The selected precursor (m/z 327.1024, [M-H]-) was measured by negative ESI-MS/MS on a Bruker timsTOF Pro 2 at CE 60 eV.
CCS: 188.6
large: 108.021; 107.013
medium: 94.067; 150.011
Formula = C17H17ClN4O
Smiles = CC1CC(C#N)(C(=O)Nc2cnn(Cc3ccc(Cl)cc3)c2)C1
